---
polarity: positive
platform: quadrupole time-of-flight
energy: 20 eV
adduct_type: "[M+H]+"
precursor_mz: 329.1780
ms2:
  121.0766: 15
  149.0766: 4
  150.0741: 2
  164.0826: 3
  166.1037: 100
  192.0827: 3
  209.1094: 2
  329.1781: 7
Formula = C18H21FN4O
Rdbe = 10
Smiles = CC1c2ccc(F)cc2CCN1C(=O)NC1CCc2cn[nH]c2C1
